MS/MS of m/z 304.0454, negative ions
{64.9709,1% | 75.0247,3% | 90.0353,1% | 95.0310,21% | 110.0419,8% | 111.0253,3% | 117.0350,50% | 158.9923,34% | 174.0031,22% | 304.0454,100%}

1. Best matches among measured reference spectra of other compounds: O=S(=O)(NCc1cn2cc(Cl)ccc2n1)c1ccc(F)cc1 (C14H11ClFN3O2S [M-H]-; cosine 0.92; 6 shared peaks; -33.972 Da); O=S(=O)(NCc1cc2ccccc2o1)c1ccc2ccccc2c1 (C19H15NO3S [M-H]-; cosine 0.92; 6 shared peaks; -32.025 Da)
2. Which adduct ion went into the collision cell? [M-H]-
3. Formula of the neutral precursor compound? C15H12FNO3S
4. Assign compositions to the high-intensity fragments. 174.0031 C6H5FNO2S-, 158.9923 C6H4FO2S-, 117.0350 C8H5O-, 95.0310 C6H4F-
5. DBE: 10
6. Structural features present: sulfonamide, benzene ring, furan, aryl fluoride
7. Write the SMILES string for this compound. Fc1cccc(S(=O)(=O)NCc2cc3ccccc3o2)c1
8. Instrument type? Bruker timsTOF Pro 2
9. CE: 20/40/60 eV combined
10. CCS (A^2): 168.0
